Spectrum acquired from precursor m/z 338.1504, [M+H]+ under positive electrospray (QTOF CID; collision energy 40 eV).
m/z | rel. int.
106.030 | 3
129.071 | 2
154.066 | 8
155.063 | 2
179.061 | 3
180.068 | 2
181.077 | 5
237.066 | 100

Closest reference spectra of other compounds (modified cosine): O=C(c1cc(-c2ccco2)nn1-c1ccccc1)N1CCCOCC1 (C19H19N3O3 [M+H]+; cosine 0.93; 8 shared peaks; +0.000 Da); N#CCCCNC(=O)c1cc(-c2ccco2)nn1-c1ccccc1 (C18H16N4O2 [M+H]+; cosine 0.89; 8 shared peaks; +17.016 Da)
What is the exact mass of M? 337.1426
Possible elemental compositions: C19H19N3O3 (+1.4 ppm), C17H21F2N3S (+2.1 ppm), C11H23F4N3O2S (-4.7 ppm), C10H22F3N3O6 (-8.7 ppm), C7H16F5N9O (+9.9 ppm); 50 CHNOPSFCl formulas within 10 ppm
Composition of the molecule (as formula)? C19H19N3O3
Formula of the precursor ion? C19H20N3O3+
Rings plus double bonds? 12
Canonical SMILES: CC1CN(C(=O)c2cc(-c3ccco3)nn2-c2ccccc2)CCO1
